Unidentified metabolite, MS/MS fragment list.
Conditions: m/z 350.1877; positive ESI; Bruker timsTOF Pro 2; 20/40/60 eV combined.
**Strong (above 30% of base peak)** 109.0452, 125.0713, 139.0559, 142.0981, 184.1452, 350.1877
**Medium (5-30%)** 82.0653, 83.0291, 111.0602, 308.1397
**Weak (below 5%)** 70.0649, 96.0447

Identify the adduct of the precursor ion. [M+H]+. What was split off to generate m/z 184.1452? C9H7FO2. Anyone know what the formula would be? C18H24FN3O3. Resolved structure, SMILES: COc1ccc(F)cc1CC(=O)N1CCC2C(C1)NC(=O)N2C(C)C. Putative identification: (3aR,7aS)-5-[2-(5-fluoro-2-methoxyphenyl)acetyl]-1-(propan-2-yl)-octahydro-1H-imidazo[4,5-c]pyridin-2-one.
